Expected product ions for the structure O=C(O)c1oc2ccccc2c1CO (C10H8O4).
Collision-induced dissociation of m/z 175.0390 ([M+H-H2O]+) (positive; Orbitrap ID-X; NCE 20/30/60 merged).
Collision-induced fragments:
43.018[5]|51.023[5]|65.038[23]|77.038[7] [C6H5+]|91.054[58] [C7H7+]|95.049[31]|103.054[29] [C8H7+]|119.049[10] [C8H7O+]|147.044[38] [C9H7O2+]|175.039[100] [C10H7O3+]
